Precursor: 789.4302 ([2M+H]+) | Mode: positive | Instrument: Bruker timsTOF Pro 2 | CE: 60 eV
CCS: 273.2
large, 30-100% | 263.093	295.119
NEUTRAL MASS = 394.2117
FORMULA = C21H26N6O2
PRECURSOR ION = C42H53N12O4+
SMILES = COc1ccc(CN2CCN(C)CC2)cc1NC(=O)c1ccnc2c1ncn2C
